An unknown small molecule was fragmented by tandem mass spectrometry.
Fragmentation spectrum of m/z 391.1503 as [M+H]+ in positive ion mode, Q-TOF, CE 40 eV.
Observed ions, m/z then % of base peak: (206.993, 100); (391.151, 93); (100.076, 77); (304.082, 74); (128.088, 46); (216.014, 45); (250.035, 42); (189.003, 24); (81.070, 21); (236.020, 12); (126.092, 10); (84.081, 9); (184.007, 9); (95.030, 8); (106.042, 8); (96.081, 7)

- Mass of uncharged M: 390.1425
- Which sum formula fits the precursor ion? C17H25F2N2O4S+
- Annotate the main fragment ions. 304.082 C13H16F2NO3S+; 250.035 C9H10F2NO3S+; 206.993 C7H5F2O3S+; 100.076 C5H10NO+; 81.070 C6H9+
- Peak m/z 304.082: C13H16F2NO3S+
- So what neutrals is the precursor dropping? C4H9NO (morpholine) to 304.082
- Which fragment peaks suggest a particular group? 100.076 = methylene-morpholinium, 84.081 = tetrahydropyridinium (piperidine type)
- what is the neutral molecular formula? C17H24F2N2O4S
- What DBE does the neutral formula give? 6
- Which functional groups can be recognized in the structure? tertiary amine; sulfonamide; benzene ring; piperidine; morpholine
- 2D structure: O=S(=O)(c1ccccc1OC(F)F)N1CCCCC1CN1CCOCC1
